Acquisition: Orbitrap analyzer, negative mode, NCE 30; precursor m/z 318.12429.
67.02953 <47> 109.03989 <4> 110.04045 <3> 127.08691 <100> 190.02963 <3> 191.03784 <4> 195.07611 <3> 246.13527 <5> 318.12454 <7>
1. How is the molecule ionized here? [M-H]-
2. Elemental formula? C16H18FN3O3
3. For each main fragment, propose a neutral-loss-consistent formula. 127.08691 C6H11N2O-; 110.04045 C6H5FN-; 109.03989 C5H5N2O-; 67.02953 C3H3N2-
4. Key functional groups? amide; imide; tertiary amine; benzene ring; piperidine; aryl fluoride
5. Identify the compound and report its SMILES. C1C(=O)N(c2cccc(F)c2)C(=O)C1N1CCC(C(N)=O)CC1
